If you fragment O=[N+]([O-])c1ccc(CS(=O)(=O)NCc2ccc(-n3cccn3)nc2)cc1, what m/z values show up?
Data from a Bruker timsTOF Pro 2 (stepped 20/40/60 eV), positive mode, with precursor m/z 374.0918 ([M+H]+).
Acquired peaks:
HIGH [> 30 %]: 145.0637 / 374.0927 [C16H16N5O4S+]
MID [5–30 %]: 146.0714 [C8H8N3+] / 173.0830 [C9H9N4+] / 174.0900
LOW [≤ 5 %]: 105.0455 [C6H5N2+] / 106.0531 [C6H6N2+] / 118.0522 / 119.0614 / 144.0566 [C8H6N3+] / 147.0792 / 158.0720 [C9H8N3+]
Collision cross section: 173.2
